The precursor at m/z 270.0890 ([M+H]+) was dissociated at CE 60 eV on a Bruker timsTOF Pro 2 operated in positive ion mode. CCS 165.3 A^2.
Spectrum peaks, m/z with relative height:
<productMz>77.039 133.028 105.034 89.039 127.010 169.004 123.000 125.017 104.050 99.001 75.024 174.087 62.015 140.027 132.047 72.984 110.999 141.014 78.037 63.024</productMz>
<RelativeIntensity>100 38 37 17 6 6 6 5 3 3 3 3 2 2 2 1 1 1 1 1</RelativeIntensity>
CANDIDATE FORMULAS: C13H16ClNO3 (-0.5 ppm), C8H13F2N3O5 (-2.2 ppm), C12H8FN7 (-3.0 ppm), C12H13F2N3S (+7.1 ppm), C11H12F5NO (-8.1 ppm); 25 CHNOPSFCl formulas within 10 ppm
FORMULA: C13H16ClNO3
PRECURSOR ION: C13H17ClNO3+
GROUPS: carboxylic acid, amide, benzene ring, aryl chloride
NAME: 2-chloro-5-[(2,2-dimethylpropanamido)methyl]benzoic acid
SMILES: CC(C)(C)C(=O)NCc1ccc(Cl)c(C(=O)O)c1
